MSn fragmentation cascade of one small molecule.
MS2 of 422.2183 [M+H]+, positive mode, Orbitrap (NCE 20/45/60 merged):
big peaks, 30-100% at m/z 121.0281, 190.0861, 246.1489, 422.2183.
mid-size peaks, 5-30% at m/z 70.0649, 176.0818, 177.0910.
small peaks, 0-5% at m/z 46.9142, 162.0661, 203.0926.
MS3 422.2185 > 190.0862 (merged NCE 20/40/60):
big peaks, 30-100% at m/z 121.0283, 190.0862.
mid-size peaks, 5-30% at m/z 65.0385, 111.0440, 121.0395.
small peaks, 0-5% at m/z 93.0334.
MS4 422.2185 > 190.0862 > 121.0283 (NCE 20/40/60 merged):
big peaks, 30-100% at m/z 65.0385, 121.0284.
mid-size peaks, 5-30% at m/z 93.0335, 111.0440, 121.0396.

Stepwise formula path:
C23H28N5O3+ -(C12H16N4O)-> C11H12NO2+ -(C4H7N)-> C7H5O2+
{"formula": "C23H27N5O3", "smiles": "n1(C)c(=O)c(N2CCN(C(=O)c3ccc(OCCCC)cc3)CC2)nc2ccncc21", "name": "2-[4-(4-BUTOXYBENZOYL)PIPERAZIN-1-YL]-4-METHYL-3H,4H-PYRIDO[3,4-B]PYRAZIN-3-ONE"}
